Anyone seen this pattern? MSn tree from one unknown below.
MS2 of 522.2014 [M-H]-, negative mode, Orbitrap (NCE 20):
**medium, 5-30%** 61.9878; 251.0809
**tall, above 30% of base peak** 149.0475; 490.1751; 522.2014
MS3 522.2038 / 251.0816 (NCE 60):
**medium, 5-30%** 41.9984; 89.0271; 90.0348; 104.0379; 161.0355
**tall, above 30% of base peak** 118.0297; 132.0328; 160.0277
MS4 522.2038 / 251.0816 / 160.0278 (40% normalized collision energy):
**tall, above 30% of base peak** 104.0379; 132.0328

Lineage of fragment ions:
C31H28N3O5-, minus C16H17NO3 gives C15H11N2O2-, minus C7H7 gives C8H4N2O2-
Molecular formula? C31H29N3O5
Identify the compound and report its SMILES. COc1ccc(C2Nc3cccc(O)c3C(=O)N2Cc2ccccc2)cc1COc1ccc(NC(C)=O)cc1
